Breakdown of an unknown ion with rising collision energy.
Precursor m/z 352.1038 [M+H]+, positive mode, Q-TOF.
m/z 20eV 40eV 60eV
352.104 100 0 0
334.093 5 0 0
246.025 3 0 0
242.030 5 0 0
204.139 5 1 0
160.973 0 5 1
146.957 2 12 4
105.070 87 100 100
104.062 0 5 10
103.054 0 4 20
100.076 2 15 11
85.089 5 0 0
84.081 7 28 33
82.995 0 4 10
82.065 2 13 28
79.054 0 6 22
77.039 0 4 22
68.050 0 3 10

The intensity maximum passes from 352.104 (C17H22NO3S2+) at low energy to 105.070 (C8H9+) at high energy.
FRAGMENTS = 146.957 C4H3O2S2+; 105.070 C8H9+; 104.062 C8H8+; 103.054 C8H7+; 100.076 C5H10NO+; 84.081 C5H10N+; 82.995 C4H3S+; 82.065 C5H8N+
FORMULA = C17H21NO3S2
SMILES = Cc1ccccc1COC1CCN(S(=O)(=O)c2ccsc2)CC1
